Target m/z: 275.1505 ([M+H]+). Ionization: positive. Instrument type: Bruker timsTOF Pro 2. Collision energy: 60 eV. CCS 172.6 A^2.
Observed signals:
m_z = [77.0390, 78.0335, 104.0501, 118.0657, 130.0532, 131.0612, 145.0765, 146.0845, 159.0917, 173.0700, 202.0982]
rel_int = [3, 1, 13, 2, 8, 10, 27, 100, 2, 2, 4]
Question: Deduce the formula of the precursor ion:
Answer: C14H19N4O2+
Question: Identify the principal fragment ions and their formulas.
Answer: 202.0982 C11H12N3O+, 146.0845 C9H10N2+, 145.0765 C9H9N2+, 131.0612 C8H7N2+, 130.0532 C8H6N2+
Question: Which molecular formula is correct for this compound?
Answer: C14H18N4O2
Question: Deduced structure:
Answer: Cc1nc2cc(C(=O)NCC(=O)N(C)C)ccc2n1C
